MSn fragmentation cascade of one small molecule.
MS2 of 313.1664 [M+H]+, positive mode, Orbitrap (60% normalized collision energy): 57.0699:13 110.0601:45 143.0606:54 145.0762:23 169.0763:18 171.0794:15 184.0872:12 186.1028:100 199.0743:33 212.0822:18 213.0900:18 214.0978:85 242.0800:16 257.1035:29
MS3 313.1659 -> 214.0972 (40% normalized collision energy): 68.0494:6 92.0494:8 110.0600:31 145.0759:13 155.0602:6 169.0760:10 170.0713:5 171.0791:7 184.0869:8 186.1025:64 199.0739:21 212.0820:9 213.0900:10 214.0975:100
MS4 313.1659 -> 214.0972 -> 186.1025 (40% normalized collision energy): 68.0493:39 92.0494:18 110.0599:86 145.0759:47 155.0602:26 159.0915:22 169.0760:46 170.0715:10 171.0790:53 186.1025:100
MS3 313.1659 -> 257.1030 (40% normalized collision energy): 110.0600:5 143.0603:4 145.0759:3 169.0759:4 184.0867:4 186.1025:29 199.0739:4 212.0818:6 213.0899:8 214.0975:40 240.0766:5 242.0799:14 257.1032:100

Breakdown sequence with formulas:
C17H21N4O2+ -(C5H9NO)-> C12H12N3O+ -(CO)-> C11H12N3+
C17H21N4O2+ -(C4H8)-> C13H13N4O2+
1. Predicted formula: C17H20N4O2
2. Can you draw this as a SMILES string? CCC(C)NC(=O)c1cc2c(=O)n3cccc(C)c3nc2n1C
